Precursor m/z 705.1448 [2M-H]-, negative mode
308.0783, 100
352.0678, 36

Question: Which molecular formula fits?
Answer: C16H19NO4S2
Question: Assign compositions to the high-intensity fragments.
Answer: 352.0678 C16H18NO4S2-, 308.0783 C15H18NO2S2-
Question: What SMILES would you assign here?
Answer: C1C2C3C=CC(CC3)C2CN1S(=O)(=O)c1cc(C)c(C(=O)O)s1
Question: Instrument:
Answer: Bruker timsTOF Pro 2
Question: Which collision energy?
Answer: 20/40/60 eV combined
Question: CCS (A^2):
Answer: 250.5
